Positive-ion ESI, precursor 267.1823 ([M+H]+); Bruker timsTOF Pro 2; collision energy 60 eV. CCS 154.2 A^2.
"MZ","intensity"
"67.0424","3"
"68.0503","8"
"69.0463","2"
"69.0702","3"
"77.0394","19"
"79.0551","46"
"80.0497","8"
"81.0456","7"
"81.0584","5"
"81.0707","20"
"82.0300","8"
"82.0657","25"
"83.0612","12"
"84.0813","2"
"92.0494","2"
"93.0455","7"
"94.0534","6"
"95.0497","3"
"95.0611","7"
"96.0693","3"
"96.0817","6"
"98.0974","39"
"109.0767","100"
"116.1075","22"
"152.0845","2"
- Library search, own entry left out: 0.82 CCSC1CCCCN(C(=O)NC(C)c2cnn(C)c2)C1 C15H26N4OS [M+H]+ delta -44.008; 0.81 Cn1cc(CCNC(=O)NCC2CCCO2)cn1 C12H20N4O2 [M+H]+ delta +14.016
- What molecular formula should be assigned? C13H22N4O2
- Which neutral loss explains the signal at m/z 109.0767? C7H14N2O2
- Report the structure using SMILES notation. c1(CCNC(=O)N2CCC(CO)CC2)cnn(C)c1
